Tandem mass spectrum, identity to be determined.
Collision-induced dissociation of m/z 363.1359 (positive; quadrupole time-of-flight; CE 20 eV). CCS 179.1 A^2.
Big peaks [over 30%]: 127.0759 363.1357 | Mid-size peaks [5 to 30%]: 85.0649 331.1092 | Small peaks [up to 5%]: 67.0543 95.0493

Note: [M+H]+ assumed; M = 363.1359 - 1.0073 = 362.1286 Da.
Of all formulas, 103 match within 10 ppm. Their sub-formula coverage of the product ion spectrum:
C20H23ClO4 +0.4 ppm, 100%
C19H23O5P +0.9 ppm, 100%
C15H20F2N2O6 -0.9 ppm, 100%
C11H16F6N6O -1.0 ppm, 100%
C16H21F3N2O2S +2.9 ppm, 100%
While C16H21F3N2O2S and C20H23ClO4 explain an equal share of the peaks, the assignment goes to C16H21F3N2O2S (+2.9 ppm, RDBE 6).
Interpreting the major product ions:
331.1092 C15H18F3N2OS+, loss of methanol (CH4O)
127.0759 C7H11O2+, loss of C9H11F3N2S
95.0493 C6H7O+, loss of C10H15F3N2OS
85.0649 C5H9O+, loss of C11H13F3N2OS
67.0543 C5H7+, loss of C11H15F3N2O2S
Proposed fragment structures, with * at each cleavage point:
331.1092 *CCC1(C(=O)N2CCC(c3nc(C(F)(F)F)cs3)CC2)CC1
127.0759 *C(=O)C1(CCOC)CC1
95.0493 *CCC1(C(*)=O)CC1
85.0649 *OCCC1(*)CC1
Everything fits COCCC1(C(=O)N2CCC(c3nc(C(F)(F)F)cs3)CC2)CC1, a C16H21F3N2O2S molecule.
